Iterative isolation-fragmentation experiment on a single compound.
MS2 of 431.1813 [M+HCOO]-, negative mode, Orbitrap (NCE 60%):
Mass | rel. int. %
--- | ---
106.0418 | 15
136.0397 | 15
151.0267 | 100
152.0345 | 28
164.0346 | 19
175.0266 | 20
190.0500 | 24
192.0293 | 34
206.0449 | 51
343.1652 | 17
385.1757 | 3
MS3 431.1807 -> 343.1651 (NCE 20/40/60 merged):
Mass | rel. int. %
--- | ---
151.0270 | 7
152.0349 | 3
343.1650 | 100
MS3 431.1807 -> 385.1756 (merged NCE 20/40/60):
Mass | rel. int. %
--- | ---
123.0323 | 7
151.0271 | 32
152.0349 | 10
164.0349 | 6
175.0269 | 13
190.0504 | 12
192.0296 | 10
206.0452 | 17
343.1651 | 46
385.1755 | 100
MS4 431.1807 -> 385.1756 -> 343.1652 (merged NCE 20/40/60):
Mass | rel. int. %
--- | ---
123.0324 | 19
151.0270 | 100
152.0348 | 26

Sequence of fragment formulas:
C22H27N2O7- -(C3H4O3)-> C19H23N2O4-
C22H27N2O7- -(CH2O2)-> C21H25N2O5- -(C2H2O)-> C19H23N2O4-
- Determine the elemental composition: C21H26N2O5
- Which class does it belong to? Benzoxazinones
- Proposed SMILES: COc1ccc(CC(C)(C)NCC(O)c2cc(O)cc3c2OCC(=O)N3)cc1
- Compound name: Olodaterol
